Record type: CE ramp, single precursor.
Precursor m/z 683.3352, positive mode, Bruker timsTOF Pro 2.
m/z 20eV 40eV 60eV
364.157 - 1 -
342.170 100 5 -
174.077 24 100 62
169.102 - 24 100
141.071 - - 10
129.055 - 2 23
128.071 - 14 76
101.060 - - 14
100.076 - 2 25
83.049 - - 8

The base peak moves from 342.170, C20H24NO4+, at the lowest energy to 169.102, C13H13+, at the highest.
1. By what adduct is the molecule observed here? [2M+H]+
2. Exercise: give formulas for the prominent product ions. 342.170 C20H24NO4+; 174.077 C7H12NO4+; 169.102 C13H13+; 129.055 C6H9O3+; 128.071 C6H10NO2+; 101.060 C5H9O2+; 100.076 C5H10NO+
3. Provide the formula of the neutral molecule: C20H23NO4
4. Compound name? rac-(2R,3R,5R)-3-methyl-5-{[2-(naphthalen-2-yl)propan-2-yl]carbamoyl}oxolane-2-carboxylic acid
5. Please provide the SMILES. CC1CC(C(=O)NC(C)(C)c2ccc3ccccc3c2)OC1C(=O)O
